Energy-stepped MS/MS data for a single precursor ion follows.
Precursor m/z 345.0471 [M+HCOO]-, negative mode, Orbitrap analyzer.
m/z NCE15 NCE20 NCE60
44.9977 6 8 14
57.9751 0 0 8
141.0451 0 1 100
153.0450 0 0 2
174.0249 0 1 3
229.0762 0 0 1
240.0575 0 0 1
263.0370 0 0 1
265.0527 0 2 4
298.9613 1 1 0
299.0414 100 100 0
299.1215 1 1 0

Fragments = 299.0414 C16H12ClN2S-
Formula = C16H13ClN2S
Smiles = NC(=S)c1cn(Cc2ccc(Cl)cc2)c2ccccc12
Name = 1-(4-chlorobenzyl)-1H-indole-3-carbothioamide
